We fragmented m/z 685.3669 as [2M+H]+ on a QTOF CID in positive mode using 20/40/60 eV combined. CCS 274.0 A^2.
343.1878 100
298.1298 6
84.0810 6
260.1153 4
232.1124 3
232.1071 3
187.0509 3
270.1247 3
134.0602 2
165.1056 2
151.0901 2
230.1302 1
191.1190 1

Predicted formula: C17H22N6O2
Precursor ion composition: C34H45N12O4+
Top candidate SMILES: CCNC(=O)c1ccc(NC(=O)c2cn(C3CCNCC3)nn2)cc1
